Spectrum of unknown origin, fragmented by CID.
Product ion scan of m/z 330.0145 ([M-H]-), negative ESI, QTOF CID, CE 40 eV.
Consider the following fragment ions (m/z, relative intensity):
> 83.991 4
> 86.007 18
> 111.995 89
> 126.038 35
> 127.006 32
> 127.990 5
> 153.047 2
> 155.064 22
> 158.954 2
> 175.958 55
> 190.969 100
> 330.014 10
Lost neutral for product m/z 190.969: C7H9NS. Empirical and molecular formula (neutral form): C12H14ClN3O2S2. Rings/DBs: 7. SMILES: CC(C)c1nc(CNS(=O)(=O)c2cncc(Cl)c2)cs1.
